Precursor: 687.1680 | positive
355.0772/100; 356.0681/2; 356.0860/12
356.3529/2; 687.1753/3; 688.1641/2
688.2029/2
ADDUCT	[2M+Na]+
FORMULA	C16H11F3N4O
RDBE	12
INSTRUMENT	Bruker timsTOF Pro 2
COLLISION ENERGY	20 eV
CCS	281.9
